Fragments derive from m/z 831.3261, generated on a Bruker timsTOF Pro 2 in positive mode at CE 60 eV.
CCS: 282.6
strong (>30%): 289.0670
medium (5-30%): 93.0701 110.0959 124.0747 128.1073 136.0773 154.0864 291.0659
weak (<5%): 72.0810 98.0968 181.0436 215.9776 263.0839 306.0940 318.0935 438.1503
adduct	[2M+H]+
formula	C18H29N3O4S2
smiles	CCN(CC)S(=O)(=O)c1ccc(CCNC(=O)N2CCC3(CCO3)CC2)s1
